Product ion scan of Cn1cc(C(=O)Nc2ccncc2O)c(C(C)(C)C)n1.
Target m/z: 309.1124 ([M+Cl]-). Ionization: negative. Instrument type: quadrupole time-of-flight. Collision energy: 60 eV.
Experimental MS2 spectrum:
142.040: 151
135.021: 1000 <C6H3N2O2->
108.033: 159
